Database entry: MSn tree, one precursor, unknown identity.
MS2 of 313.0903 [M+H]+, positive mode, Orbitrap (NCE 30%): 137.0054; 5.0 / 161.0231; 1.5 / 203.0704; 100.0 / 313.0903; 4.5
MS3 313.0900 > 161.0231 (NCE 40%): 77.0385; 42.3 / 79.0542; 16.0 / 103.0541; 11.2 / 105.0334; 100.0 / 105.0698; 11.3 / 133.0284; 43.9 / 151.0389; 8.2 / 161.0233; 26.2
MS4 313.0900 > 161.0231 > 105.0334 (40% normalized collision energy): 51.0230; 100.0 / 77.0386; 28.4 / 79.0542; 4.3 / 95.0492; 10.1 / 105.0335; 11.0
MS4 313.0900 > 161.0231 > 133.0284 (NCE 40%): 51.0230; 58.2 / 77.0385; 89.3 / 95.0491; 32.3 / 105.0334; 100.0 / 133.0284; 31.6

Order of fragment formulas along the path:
C18H17O3S+ -(C9H12S)-> C9H5O3+ -(C2O2)-> C7H5O+
C18H17O3S+ -(C9H12S)-> C9H5O3+ -(CO)-> C8H5O2+
1. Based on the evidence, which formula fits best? C18H16O3S
2. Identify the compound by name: SYP-5
3. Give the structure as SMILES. CC1(C)C=Cc2c(ccc(C(=O)C=Cc3cccs3)c2O)O1
